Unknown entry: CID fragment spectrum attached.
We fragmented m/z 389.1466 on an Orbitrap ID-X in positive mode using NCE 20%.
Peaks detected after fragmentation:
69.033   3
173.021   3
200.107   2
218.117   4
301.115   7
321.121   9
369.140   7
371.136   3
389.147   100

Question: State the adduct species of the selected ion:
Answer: [M+H]+
Question: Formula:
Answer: C21H19F3N2O2
Question: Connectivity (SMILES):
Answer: O=C(Nc1ccc2c(c1)N(C(=O)C1CC1)CCC2)c1ccc(C(F)(F)F)cc1
